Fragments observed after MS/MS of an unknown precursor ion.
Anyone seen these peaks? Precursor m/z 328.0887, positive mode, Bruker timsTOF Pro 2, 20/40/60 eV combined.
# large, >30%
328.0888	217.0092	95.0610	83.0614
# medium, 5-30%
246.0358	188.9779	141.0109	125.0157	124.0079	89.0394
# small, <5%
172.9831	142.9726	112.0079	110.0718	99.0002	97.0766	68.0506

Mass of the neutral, [M+H]+ basis: 328.0887 - 1.0073 = 327.0814 Da
71 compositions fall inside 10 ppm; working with C14H18ClN3O2S (+1.8 ppm; RDBE 7).
Consistent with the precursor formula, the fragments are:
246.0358 C10H13ClNO2S+, loss of C4H6N2
217.0092 C9H10ClO2S+, loss of C5H9N3
188.9779 C7H6ClO2S+, loss of C7H13N3
125.0157 C7H6Cl+, loss of C7H13N3O2S; chlorobenzyl
124.0079 C7H5Cl+, loss of C7H14N3O2S
95.0610 C5H7N2+, loss of C9H12ClNO2S
83.0614 C4H7N2+, loss of C10H12ClNO2S
So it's CCS(=O)(=O)c1cc(Cl)cc(CNCc2cnn(C)c2)c1, which fits C14H18ClN3O2S.
